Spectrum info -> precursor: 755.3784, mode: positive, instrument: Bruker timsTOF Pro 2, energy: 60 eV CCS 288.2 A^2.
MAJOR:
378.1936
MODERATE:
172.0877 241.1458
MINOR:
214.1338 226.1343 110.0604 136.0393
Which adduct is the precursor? [2M+H]+
Formula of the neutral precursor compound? C21H23N5O2
What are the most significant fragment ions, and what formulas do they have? 378.1936 C21H24N5O2+, 241.1458 C14H17N4+, 172.0877 C10H10N3+
Assigned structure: Cn1c(C(=O)N2Cc3cnn(-c4ccccn4)c3CC(C)(C)C2)cccc1=O
